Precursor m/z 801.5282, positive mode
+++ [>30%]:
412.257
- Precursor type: [2M+Na]+
- Calculate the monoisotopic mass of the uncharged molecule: 389.2678
- Which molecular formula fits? C22H35N3O3
- Which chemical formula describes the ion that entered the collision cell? C44H70N6NaO6+
- MS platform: Bruker timsTOF Pro 2
- Which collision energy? 40 eV
